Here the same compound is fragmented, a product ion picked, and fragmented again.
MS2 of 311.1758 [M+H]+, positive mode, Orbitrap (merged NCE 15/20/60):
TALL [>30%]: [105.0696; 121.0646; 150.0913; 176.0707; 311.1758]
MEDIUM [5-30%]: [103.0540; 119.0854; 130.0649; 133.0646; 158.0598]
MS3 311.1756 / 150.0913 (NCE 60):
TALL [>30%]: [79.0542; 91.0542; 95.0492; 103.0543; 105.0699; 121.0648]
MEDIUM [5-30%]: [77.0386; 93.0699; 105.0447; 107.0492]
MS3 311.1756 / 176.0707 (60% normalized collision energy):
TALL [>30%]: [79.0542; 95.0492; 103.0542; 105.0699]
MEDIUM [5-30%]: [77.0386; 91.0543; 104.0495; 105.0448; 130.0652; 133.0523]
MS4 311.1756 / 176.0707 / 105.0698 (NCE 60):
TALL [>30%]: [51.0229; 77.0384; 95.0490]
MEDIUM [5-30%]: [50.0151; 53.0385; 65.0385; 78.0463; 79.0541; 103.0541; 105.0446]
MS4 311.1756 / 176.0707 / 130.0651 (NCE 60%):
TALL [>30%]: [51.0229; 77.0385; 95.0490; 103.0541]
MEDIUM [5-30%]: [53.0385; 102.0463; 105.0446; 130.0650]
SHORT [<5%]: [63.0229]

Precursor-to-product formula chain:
C19H23N2O2+, minus C10H11NO gives C9H12NO+
C19H23N2O2+, minus C9H13N gives C10H10NO2+, minus C2HNO2 gives C8H9+
C19H23N2O2+, minus C9H13N gives C10H10NO2+, minus CH2O2 gives C9H8N+
FORMULA: C19H22N2O2
SMILES: Cc1cccc(CCNC(=O)N2CCc3ccc(O)cc3C2)c1
